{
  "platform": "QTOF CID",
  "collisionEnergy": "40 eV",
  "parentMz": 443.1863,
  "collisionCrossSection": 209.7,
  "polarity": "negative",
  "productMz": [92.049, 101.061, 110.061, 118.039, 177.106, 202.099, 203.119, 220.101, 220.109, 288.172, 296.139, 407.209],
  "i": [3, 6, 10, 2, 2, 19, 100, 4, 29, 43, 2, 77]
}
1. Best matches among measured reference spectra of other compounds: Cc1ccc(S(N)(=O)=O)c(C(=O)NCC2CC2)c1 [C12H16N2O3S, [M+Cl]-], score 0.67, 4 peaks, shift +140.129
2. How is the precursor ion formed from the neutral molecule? [M+Cl]-
3. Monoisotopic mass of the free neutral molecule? 408.2161
4. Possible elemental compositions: C23H28N4O3 (+1.9 ppm), C20H35ClF2N2S (-2.1 ppm), C13H26F6N8 (-3.8 ppm), C18H37ClN4S2 (+5.1 ppm), C20H32N4O3S (-6.4 ppm); 76 CHNOPSFCl formulas within 10 ppm
5. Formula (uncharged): C23H28N4O3
6. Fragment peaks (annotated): 407.209 C23H27N4O3-; 288.172 C16H22N3O2-; 203.119 C12H15N2O-
7. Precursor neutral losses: ClH (hydrogen chloride) to 407.209
8. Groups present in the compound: amide, benzene ring, pyridine, piperidine
9. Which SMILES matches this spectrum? CC(C)(C)C(=O)Nc1ccncc1C(=O)N1CCC(C(=O)Nc2ccccc2)CC1
